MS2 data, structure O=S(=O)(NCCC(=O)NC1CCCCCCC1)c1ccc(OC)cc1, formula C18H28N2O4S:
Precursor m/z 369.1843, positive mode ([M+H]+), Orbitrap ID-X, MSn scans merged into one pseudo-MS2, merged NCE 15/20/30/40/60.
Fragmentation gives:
mass/charge  height  ion
369.184  30  C18H29N2O4S+
259.075  47  C10H15N2O4S+
242.048  25  C10H12NO4S+
200.038  69  C8H10NO3S+
171.011  100  C7H7O3S+
155.016  7  C7H7O2S+
151.017  6  C3H7N2O3S+
135.055  26
125.060  30
123.044  21
111.117  5  C8H15+
105.045  6
95.049  41  C6H7O+
92.026  22  C6H4O+
79.054  6  C6H7+
77.039  15  C6H5+
71.060  6  C3H7N2+
69.070  22  C5H9+
64.031  7  C5H4+
51.023  8  C4H3+
